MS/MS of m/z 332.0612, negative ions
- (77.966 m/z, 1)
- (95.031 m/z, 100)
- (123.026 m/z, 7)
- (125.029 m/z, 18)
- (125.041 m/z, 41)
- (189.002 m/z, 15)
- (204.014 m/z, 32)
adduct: [M-H]-
formula: C13H16FNO6S
precursor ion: C13H15FNO6S-
fragments: 204.014 C7H7FNO3S-, 125.041 C7H6FO-, 95.031 C6H4F-
groups: carboxylic acid, methoxy, sulfonamide, benzene ring, aryl fluoride
smiles: c1cc(OC)c(S(=O)(=O)NC(C(=O)O)C2CCOC2)cc1F
instrument: Bruker timsTOF Pro 2
collision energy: 40 eV
ccs: 168.0
